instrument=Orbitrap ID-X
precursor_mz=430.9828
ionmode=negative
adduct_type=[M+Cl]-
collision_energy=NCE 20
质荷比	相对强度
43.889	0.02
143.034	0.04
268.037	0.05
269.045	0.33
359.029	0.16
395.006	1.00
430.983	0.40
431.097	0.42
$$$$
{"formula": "C12H19Cl3O8", "smiles": "OCC1OC(OC2(CCl)OC(CCl)C(O)C2O)C(O)C(O)C1Cl", "name": "Trichlorogalactosucrose"}
